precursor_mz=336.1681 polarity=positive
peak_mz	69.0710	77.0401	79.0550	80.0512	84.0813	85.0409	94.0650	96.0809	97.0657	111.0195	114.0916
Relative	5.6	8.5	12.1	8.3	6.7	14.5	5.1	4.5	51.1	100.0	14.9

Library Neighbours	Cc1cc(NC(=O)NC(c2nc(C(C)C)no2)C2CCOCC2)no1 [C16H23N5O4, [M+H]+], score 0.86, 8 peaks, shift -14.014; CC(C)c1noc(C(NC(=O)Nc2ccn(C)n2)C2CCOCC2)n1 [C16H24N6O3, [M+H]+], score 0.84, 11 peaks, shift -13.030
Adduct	[M+H]+
Formula	C15H21N5O4
Fragments	114.0916 C6H12NO+; 111.0195 C4H3N2O2+; 97.0657 C6H9O+
Name	1-[(oxan-4-yl)[3-(propan-2-yl)-1,2,4-oxadiazol-5-yl]methyl]-3-(1,2-oxazol-3-yl)urea
Smiles	CC(C)c1noc(C(NC(=O)Nc2ccon2)C2CCOCC2)n1
Instrument	Bruker timsTOF Pro 2
Collision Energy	60 eV
